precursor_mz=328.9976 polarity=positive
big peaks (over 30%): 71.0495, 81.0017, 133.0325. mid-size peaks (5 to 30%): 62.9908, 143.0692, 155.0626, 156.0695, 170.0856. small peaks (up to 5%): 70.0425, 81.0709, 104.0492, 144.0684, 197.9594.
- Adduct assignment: [M+H]+
- Top-ranked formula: C12H13BrN2O2S
- Name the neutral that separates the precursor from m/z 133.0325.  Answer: C7H5BrN2
- Report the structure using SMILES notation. CS(=O)(=O)C1(CNc2ccc(Br)cc2C#N)CC1
- Instrument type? Bruker timsTOF Pro 2
- Which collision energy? 40 eV
- Collision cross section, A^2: 164.1
